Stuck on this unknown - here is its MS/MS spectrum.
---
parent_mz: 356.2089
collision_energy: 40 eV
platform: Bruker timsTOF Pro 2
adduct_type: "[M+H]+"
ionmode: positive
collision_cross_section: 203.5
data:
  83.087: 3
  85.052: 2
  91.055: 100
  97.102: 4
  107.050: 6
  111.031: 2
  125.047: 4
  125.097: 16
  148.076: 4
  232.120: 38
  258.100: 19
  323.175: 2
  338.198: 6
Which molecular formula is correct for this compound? C19H25N5O2
Annotated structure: CC1(C)C(C(=O)Nc2ncn(CC(=O)NCc3ccccc3)n2)C1(C)C
